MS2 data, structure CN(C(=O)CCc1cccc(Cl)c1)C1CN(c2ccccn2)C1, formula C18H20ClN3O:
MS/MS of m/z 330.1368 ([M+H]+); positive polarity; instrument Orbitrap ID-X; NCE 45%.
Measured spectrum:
70.0647/7 [C4H8N+]
107.0599/7 [C6H7N2+]
133.0756/100 [C8H9N2+]
139.0305/7 [C8H8Cl+]
151.0861/10
164.1179/9 [C9H14N3+]
180.0570/7 [C10H11ClN+]
330.1364/6 [C18H21ClN3O+]
